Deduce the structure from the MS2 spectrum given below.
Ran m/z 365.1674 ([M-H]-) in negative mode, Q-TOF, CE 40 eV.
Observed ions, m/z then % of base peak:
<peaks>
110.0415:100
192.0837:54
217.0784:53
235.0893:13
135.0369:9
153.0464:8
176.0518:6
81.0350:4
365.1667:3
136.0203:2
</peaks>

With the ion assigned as [M-H]-, the free molecule has mass 365.1674 + 1.0073 = 366.1747.
Candidate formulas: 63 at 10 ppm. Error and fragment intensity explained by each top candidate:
C13H25F2N6O2P +0.6 ppm, 95%
C22H23FN2O2 +0.9 ppm, 100%
C12H21F3N8O2 +2.0 ppm, 96%
C19H24F2N2O3 -2.2 ppm, 78%
The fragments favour C22H23FN2O2 (+0.9 ppm; RDBE 12).
Interpretation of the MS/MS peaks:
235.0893 C12H12FN2O2-, loss of C10H10
217.0784 C12H10FN2O-, loss of C10H12O
192.0837 C11H11FNO-, loss of C11H11NO
135.0369 C7H4FN2-, loss of C15H18O2
110.0415 C6H5FN-, loss of C16H17NO2
The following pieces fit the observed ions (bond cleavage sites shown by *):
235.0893 *NC(=O)c1cc(F)ccc1NC(=O)C1CC1C
192.0837 *c1cc(F)ccc1NC(=O)C1CC1C
110.0415 *Nc1ccc(F)cc1*
With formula C22H23FN2O2, the structure that explains the spectrum is CC1CC1C(=O)Nc1ccc(F)cc1C(=O)NC1CCc2ccccc2C1.
